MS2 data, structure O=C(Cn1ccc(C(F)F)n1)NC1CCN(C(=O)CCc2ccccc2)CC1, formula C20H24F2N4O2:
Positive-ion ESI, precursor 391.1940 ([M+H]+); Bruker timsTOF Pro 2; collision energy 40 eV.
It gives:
	82.065; I=45 [C5H8N+]
	84.081; I=68 [C5H10N+]
	91.054; I=16 [C7H7+]
	105.070; I=100
	156.057; I=17 [C6H7FN3O+]
	188.064; I=15 [C7H8F2N3O+]
	219.125; I=65
	259.137; I=44 [C11H17F2N4O+]
CCS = 185.5
